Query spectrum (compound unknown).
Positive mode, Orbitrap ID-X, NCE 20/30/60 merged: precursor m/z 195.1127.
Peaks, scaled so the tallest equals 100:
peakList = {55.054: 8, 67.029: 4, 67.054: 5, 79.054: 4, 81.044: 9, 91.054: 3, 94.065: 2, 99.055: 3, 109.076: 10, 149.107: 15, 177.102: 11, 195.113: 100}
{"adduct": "[M+H]+", "formula": "C10H14N2O2", "groups": "carboxylic acid, pyrazole", "smiles": "[nH]1nc(C(=O)O)cc1C1CCCCC1"}
